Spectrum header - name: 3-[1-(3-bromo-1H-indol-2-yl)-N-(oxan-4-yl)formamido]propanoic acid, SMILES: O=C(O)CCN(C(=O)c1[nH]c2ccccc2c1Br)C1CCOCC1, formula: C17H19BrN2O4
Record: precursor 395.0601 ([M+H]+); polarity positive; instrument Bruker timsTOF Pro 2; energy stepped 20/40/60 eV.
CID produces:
[102.0550|12 = C4H8NO2+, 114.0918|22 = C6H12NO+, 166.9497|15, 174.1130|100 = C8H16NO3+, 193.9604|29 = C8H5BrN+, 221.9554|74 = C9H5BrNO+, 292.9926|10 = C12H10BrN2O2+]
